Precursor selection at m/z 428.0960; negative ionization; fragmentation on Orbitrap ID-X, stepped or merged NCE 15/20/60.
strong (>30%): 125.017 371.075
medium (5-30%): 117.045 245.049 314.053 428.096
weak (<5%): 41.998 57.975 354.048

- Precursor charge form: [M-H]-
- Which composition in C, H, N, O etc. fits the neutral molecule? C18H19N7O2S2
- Best-matching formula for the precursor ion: C18H18N7O2S2-
- Which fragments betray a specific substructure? 41.998 = cyanate
- Functional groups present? amide, imide, urea, thioether, benzene ring
- Structure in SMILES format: CNC(=O)NC(=O)CSc1nnc(CSc2ccc(C)nn2)n1-c1ccccc1
